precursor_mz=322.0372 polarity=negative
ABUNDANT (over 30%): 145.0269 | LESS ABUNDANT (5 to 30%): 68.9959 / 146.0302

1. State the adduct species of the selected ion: [M-H]-
2. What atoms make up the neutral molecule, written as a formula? C12H12F3NO4S
3. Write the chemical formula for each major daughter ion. 145.0269 C7H4F3-; 68.9959 CF3-
4. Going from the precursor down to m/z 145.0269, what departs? C5H7NO4S
5. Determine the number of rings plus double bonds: 6
6. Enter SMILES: O=C(O)C1CCCN1S(=O)(=O)c1ccccc1C(F)(F)F
7. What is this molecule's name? 1-[2-(trifluoromethyl)benzenesulfonyl]pyrrolidine-2-carboxylic acid
8. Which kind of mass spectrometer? Bruker timsTOF Pro 2
9. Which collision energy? 60 eV
10. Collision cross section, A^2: 162.9
